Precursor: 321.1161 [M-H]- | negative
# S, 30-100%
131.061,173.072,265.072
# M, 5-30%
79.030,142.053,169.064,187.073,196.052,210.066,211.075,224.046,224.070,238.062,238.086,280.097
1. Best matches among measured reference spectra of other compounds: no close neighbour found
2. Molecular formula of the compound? C15H16F2N4O2
3. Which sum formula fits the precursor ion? C15H15F2N4O2-
4. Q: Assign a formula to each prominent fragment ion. 265.072 C14H9N4O2-; 173.072 C10H9N2O-; 131.061 C8H7N2-
5. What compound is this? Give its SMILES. CC(=O)Nc1cc(C(=O)Nc2cnn(C)c2C(F)F)ccc1C
6. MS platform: Orbitrap ID-X
7. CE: 60% (normalized)
